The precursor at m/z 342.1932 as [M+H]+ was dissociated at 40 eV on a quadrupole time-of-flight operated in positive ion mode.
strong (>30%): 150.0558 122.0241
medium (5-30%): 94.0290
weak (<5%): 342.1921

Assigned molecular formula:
C18H23N5O2
Structure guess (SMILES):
CCOc1ccc(C(=O)N2CCCN(c3ccc(C)nn3)CC2)cn1
Library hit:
1-(6-ethoxypyridine-3-carbonyl)-4-(6-methylpyridazin-3-yl)-1,4-diazepane
